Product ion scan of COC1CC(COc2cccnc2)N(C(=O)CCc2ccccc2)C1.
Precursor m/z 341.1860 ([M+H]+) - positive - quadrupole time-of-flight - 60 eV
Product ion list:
91.055  1.00 <C7H7+>
82.066  0.60 <C5H8N+>
105.071  0.40 <C8H9+>
114.091  0.10 <C6H12NO+>
246.149  0.07 <C15H20NO2+>
103.054  0.06 <C8H7+>
79.055  0.05 <C6H7+>
84.045  0.05 <C4H6NO+>
80.050  0.04 <C5H6N+>
77.039  0.03 <C6H5+>
67.042  0.03 <C4H5N+>
125.083  0.02 <C7H11NO+>
97.089  0.02 <C6H11N+>
